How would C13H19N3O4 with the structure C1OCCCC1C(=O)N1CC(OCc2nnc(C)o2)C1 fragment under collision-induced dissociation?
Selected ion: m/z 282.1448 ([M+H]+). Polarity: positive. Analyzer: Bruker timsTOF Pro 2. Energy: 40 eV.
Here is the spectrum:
strong (>30%): 67.055 85.065 97.040 113.060 115.051 171.077
medium (5-30%): 98.048 99.056 111.056 141.065 153.066 170.093 182.093 196.073 211.109 282.145
Collision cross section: 161.6
